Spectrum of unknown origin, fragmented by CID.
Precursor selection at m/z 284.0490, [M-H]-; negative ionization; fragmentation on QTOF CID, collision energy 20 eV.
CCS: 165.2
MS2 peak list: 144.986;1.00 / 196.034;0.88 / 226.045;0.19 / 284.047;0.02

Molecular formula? C13H13ClFNO3. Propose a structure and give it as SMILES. O=C(COc1ccc(Cl)c(F)c1)NC1C2COCC21. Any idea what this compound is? 2-(4-chloro-3-fluorophenoxy)-N-[(1R,5S,6R)-3-oxabicyclo[3.1.0]hexan-6-yl]acetamide.
